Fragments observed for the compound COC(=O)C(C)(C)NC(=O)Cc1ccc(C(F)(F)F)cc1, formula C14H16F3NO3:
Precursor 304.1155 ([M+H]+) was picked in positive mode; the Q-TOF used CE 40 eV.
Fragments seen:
73.0650:3% (C4H9O+)
109.0452:8% (C7H6F+)
118.0873:10% (C5H12NO2+)
159.0426:100% (C8H6F3+)
CCS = 164.5
